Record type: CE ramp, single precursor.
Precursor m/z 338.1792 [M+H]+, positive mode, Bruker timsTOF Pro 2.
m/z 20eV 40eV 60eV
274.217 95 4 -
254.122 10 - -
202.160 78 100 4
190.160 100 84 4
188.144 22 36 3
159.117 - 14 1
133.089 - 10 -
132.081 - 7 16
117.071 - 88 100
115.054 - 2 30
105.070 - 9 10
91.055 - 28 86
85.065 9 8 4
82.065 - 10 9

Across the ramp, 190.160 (C13H20N+) is the base peak at the low end and 117.071 (C9H9+) at the high end.
1. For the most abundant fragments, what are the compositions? 190.160 C13H20N+; 188.144 C13H18N+; 159.117 C12H15+; 133.089 C9H11N+; 132.081 C9H10N+; 117.071 C9H9+; 115.054 C9H7+; 91.055 C7H7+
2. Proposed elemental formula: C18H27NO3S
3. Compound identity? 3-ethyl-1-(oxane-4-sulfonyl)-4-phenylpiperidine
4. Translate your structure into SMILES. CCC1CN(S(=O)(=O)C2CCOCC2)CCC1c1ccccc1
